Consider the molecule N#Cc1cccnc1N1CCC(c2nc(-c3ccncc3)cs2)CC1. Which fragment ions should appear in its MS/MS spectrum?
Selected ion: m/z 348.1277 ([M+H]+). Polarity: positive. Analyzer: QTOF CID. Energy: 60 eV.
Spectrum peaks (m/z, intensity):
strong (>30%): 104.0500 [C7H6N+] 136.0221 [C7H6NS+] 189.0487 [C10H9N2S+]
medium (5-30%): 105.0471 109.0113 [C6H5S+] 132.0562 [C7H6N3+] 135.0143 [C7H5NS+] 163.0333 [C8H7N2S+] 168.0693 [C11H8N2+] 169.0766 [C11H9N2+] 176.0407 [C9H8N2S+] 200.0410 [C11H8N2S+] 201.0489 [C11H9N2S+] 202.0566 [C11H10N2S+] 213.0491 [C12H9N2S+] 215.0643 [C12H11N2S+]
Ion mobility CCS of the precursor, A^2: 189.7
